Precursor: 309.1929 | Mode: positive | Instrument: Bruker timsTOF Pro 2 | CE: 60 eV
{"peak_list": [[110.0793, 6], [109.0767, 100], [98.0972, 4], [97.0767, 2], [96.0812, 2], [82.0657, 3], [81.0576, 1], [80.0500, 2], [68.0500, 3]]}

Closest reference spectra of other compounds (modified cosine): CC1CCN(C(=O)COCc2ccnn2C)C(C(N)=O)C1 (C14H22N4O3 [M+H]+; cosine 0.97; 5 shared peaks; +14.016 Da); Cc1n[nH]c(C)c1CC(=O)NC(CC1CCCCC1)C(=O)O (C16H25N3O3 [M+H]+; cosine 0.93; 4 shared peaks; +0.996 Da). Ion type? [M+H]+. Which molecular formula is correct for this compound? C15H24N4O3. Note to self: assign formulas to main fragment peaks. 109.0767 C6H9N2+; 98.0972 C6H12N+; 82.0657 C5H8N+. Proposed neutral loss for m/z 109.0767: C9H16N2O3. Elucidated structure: COC1CCCCN(CC(=O)NCc2cn(C)nc2C)C1=O.
